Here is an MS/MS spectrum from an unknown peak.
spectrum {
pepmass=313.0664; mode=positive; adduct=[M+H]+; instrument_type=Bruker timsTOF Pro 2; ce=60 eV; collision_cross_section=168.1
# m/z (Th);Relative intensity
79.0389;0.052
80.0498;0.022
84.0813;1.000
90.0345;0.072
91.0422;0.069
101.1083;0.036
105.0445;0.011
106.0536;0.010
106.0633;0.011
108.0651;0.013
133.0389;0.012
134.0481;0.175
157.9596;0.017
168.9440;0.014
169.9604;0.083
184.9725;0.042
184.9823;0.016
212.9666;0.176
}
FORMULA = C12H17BrN4O
SMILES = Cc1ncc(Br)cc1NC(=O)NC1CCCNC1
